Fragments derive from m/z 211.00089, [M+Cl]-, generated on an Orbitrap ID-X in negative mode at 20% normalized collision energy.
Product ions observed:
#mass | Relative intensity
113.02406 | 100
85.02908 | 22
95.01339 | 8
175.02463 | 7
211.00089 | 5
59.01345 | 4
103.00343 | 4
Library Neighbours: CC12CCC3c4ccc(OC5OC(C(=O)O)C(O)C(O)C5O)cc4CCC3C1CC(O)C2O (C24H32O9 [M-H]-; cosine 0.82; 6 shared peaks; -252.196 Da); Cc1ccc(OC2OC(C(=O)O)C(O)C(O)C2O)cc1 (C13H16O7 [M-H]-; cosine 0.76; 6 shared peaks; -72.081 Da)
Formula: C6H8O6
Precursor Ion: C6H8ClO6-
Fragments: 175.02463 C6H7O6-, 113.02406 C5H5O3-, 103.00343 C3H3O4-, 95.01339 C5H3O2-, 85.02908 C4H5O2-, 59.01345 C2H3O2-
Diagnostic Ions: 59.01345 = acetate or sugar cross-ring ion
Class: Organoheterocyclic compounds > Lactones > Gamma butyrolactones
Np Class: Carbohydrates; Saccharides
Smiles: O=CC(O)C1OC(=O)C(O)C1O
Name: D-Glucurono-3,6-lactone
Main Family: Hominidae
